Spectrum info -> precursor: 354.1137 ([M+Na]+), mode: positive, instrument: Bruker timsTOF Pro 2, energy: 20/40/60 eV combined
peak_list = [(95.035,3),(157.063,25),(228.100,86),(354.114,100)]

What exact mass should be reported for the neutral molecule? 331.1242. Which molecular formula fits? C18H21NO3S. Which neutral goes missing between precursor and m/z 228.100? C6H6OS. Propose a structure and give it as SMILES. CCc1ccc(OCC(=O)NCCS(=O)c2ccccc2)cc1.
